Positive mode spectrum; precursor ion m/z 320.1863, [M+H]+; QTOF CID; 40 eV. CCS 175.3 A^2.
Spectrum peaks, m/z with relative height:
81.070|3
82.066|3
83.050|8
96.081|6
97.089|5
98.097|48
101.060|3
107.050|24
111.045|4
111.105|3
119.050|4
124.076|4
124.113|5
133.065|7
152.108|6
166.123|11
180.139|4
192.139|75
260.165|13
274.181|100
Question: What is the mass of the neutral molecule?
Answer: 319.1784
Question: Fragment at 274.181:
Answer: C17H24NO2+
Question: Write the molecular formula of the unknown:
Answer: C18H25NO4
Question: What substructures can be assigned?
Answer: carboxylic acid; amide; benzene ring; piperidine
Question: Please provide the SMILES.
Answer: O=C(O)CCCCC(=O)N1CCCC(COc2ccccc2)C1
